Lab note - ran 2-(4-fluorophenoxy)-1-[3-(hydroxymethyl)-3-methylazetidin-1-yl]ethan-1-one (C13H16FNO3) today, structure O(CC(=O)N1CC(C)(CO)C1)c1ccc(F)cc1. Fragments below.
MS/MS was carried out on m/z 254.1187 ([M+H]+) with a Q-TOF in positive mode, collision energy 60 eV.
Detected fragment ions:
<peaks>
> 73.008 4
> 74.016 15
> 75.024 35
> 77.039 18
> 82.066 6
> 95.030 100
> 97.046 8
</peaks>
Ion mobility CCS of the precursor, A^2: 160.3
